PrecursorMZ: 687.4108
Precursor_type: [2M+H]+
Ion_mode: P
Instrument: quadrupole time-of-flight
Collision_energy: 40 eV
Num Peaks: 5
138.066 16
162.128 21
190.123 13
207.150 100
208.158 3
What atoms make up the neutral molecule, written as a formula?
C18H25N5O2
Major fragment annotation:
207.150 C12H19N2O+; 190.123 C12H16NO+; 162.128 C11H16N+; 138.066 C6H8N3O+
Best-matching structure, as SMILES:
CCN(CC)C(=O)C(NC(=O)Nc1cc(C)nn1C)c1ccccc1
Best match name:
2-{[(1,3-dimethyl-1H-pyrazol-5-yl)carbamoyl]amino}-N,N-diethyl-2-phenylacetamide
